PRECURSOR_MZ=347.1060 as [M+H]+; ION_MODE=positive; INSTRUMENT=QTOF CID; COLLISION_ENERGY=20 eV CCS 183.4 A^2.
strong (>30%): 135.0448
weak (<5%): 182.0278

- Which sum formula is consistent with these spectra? C17H18N2O4S
- Peak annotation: 135.0448 C8H7O2+
- Which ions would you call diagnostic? 135.0448 = methylenedioxybenzyl or methoxybenzoyl
- Identify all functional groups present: amide, benzene ring, thiophene
- Assigned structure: C(CC(=O)N(C)Cc1ccc2c(c1)OCO2)NC(=O)c1cccs1
- Name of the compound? N-[(1,3-dioxaindan-5-yl)methyl]-N-methyl-3-[(thiophen-2-yl)formamido]propanamide
